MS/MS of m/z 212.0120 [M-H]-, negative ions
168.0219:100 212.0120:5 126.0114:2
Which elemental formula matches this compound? C9H8ClNO3
Formula, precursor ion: C9H7ClNO3-
Observed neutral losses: CO2 (carbon dioxide) to 168.0219
Identify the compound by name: 5-acetamido-2-chlorobenzoic acid
Structure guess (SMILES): CC(=O)Nc1ccc(Cl)c(C(=O)O)c1
Instrument: Orbitrap ID-X
Energy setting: stepped or merged NCE 15/20/60
